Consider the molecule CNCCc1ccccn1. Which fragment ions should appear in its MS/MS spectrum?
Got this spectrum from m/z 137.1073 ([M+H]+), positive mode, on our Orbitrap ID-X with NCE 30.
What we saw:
+++ (above 30% of base peak): 44.0495 [C2H6N+] / 94.0650 [C6H8N+]
++ (5-30%): 106.0652 [C7H8N+]
+ (below 5%): 86.0035
